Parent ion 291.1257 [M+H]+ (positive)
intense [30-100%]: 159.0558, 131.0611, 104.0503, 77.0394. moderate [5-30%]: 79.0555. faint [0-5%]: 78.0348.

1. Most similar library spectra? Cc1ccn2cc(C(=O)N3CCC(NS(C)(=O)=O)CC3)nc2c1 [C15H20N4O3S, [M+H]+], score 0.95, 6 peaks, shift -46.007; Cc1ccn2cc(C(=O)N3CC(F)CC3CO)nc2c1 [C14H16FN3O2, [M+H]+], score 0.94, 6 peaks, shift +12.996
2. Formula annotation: C14H15FN4O2
3. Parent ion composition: C14H16FN4O2+
4. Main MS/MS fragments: 159.0558 C9H7N2O+; 131.0611 C5H8FN2O+; 104.0503 C4H7FNO+
5. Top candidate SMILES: Cc1ccn2cc(C(=O)N3CC(F)CC3C(N)=O)nc2c1
6. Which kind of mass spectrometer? Bruker timsTOF Pro 2
7. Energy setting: 60 eV
8. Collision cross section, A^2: 165.5
